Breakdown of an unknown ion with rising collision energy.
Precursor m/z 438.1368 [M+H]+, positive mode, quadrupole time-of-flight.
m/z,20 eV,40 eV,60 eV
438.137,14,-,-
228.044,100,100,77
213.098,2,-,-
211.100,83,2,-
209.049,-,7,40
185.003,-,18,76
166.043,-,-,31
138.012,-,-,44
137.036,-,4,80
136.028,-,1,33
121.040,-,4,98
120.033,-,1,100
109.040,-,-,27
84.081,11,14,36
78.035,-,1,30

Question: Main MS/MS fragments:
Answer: 211.100 C11H16ClN2+, 209.049 C8H9N4OS+, 166.043 C7H8N3S+, 138.012 C5H4N3S+, 121.040 C6H5N2O+, 84.081 C5H10N+, 78.035 C5H4N+
Question: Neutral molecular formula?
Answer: C19H24ClN5O3S
Question: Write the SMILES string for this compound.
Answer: CN(C)S(=O)(=O)c1ccc(NC(=O)N2CCC(Nc3ccc(Cl)cc3)CC2)nc1
Question: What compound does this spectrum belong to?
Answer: 4-[(4-chlorophenyl)amino]-N-[5-(dimethylsulfamoyl)pyridin-2-yl]piperidine-1-carboxamide
